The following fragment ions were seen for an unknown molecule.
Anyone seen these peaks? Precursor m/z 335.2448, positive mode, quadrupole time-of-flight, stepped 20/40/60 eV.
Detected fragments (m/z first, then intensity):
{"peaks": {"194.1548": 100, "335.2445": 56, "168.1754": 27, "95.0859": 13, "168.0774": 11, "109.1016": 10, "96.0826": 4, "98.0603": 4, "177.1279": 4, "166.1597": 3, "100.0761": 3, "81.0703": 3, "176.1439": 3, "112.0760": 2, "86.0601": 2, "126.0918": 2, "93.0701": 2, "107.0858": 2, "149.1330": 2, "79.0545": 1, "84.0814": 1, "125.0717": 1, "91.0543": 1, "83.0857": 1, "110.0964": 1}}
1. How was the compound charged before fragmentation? [M+H]+
2. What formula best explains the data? C18H30N4O2
3. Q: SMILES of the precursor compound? Cc1noc(CCCNC(=O)N2CCCC3(CCCCCC3)C2)n1
